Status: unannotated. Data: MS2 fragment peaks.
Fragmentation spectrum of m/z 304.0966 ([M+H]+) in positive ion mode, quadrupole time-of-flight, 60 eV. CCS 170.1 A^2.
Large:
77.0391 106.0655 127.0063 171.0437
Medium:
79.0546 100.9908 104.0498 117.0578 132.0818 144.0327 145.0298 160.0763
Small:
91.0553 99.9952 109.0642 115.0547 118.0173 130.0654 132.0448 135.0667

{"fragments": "171.0437 C6H8ClN4+; 160.0763 C10H10NO+; 132.0818 C9H10N+; 117.0578 C8H7N+; 106.0655 C7H8N+; 104.0498 C7H6N+; 79.0546 C6H7+; 77.0391 C6H5+", "formula": "C14H14ClN5O", "rdbe": "10", "groups": "lactam; aniline nitrogen; benzene ring; pyrimidine; aryl chloride", "smiles": "Nc1ncnc(NC2CCN(c3ccccc3)C2=O)c1Cl", "name": "3-[(6-amino-5-chloropyrimidin-4-yl)amino]-1-phenylpyrrolidin-2-one"}
